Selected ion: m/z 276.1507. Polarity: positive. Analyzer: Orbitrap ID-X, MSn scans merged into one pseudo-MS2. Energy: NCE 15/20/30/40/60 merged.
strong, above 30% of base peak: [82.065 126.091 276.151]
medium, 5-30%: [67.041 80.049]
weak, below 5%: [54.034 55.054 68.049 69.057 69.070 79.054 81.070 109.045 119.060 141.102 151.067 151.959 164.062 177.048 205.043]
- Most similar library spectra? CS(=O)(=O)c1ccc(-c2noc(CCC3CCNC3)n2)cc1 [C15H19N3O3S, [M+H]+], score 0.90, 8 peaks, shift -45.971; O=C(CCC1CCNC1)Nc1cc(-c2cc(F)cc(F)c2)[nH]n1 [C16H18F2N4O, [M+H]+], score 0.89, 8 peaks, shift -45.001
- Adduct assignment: [M+H]+
- Candidate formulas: C15H18FN3O (+0.1 ppm), C17H22ClN (-2.4 ppm), C18H17N3 (+4.3 ppm); 6 CHNOPSFCl formulas within 5 ppm
- What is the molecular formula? C15H18FN3O
- Precursor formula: C15H19FN3O+
- Key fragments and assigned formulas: 82.065 C5H8N+; 67.041 C4H5N+
- Substructures: secondary amine; benzene ring; pyrrolidine; aryl fluoride
- Enter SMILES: c1(-c2noc(CCC3CCNC3)n2)ccc(C)c(F)c1
